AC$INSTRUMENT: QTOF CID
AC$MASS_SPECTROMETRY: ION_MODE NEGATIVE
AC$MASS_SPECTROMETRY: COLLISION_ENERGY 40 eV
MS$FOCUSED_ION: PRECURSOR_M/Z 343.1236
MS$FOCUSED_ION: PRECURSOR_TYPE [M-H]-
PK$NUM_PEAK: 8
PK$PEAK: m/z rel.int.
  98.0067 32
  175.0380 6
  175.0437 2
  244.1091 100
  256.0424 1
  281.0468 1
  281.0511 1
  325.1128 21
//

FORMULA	C17H20N4O2S
SMILES	Cc1ncc(C(=O)Nc2ccc(C(N)=O)c(N3CCCCC3)c2)s1
